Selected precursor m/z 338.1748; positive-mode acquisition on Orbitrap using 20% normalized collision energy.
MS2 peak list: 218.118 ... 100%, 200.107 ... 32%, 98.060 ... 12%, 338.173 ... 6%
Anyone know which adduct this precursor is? [M+H]+
Provide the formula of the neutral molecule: C21H23NO3
Top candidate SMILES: CN1C(CC(=O)c2ccccc2)CC(O)C1CC(=O)c1ccccc1
